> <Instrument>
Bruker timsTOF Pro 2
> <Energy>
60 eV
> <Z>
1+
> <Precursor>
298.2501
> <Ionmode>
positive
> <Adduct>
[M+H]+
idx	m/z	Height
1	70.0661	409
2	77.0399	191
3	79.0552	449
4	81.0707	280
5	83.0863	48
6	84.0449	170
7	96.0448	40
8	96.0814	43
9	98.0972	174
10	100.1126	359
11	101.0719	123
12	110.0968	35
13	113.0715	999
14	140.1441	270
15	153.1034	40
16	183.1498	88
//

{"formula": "C16H31N3O2", "rdbe": "3", "groups": "alcohol, tertiary amine, urea, piperidine", "smiles": "C1CCC1(O)CCNC(=O)NCC(C)N1CCC(C)CC1"}
